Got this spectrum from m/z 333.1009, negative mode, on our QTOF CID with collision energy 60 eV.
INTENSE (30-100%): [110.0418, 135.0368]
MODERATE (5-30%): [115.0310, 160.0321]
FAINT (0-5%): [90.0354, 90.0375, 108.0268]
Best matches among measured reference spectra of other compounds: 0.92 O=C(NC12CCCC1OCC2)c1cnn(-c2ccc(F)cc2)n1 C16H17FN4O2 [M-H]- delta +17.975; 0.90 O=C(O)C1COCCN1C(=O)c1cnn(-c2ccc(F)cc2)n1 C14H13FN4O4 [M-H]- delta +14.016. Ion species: [M-H]-. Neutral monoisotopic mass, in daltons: 334.1077. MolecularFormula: C15H15FN4O4. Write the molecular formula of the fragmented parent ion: C15H14FN4O4-. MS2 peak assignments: 160.0321 C8H3FN3-. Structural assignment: c1nn(-c2ccc(F)cc2)nc1C(=O)N1CCOC(CC(=O)O)C1.
